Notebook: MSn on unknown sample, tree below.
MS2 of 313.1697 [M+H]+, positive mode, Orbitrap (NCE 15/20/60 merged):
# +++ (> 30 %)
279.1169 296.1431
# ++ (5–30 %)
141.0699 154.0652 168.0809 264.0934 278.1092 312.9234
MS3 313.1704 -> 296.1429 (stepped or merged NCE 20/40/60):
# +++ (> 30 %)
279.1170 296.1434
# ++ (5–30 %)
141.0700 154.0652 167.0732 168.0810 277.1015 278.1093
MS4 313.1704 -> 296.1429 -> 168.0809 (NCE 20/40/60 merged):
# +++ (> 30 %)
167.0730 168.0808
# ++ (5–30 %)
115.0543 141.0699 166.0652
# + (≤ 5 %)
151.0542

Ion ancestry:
C22H21N2+ -(H3N)-> C22H18N+ -(C10H8)-> C12H10N+
- Which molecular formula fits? C22H20N2
- Structure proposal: NC(c1cccc2ccccc12)C(N)c1cccc2ccccc12
